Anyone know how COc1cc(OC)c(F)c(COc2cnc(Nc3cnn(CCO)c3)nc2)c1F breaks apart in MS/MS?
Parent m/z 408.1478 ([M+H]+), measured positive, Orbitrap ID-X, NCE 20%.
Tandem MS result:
408.1481: 1.00 C18H20F2N5O4+
380.1522: 0.02 C17H20F2N5O3+
221.0910: 0.27
220.0834: 0.02 C9H10N5O2+
216.0833: 0.04
193.0722: 0.03
187.0568: 0.09 C9H9F2O2+
